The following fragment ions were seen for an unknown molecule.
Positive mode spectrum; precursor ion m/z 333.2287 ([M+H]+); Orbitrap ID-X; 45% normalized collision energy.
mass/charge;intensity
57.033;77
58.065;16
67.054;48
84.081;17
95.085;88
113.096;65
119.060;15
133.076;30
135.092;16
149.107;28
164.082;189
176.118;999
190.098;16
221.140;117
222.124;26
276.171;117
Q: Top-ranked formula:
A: C18H28N4O2
Q: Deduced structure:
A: CN1CCN(c2cccc(C(=O)NCC3(C)CCCCO3)n2)CC1
